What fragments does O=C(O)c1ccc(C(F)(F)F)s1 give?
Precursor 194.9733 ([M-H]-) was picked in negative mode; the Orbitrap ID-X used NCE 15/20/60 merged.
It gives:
mz,intensity,formula
56.980,45,
80.980,8,C4HS-
110.971,7,C5FS-
130.977,4,C5HF2S-
150.983,100,C5H2F3S-
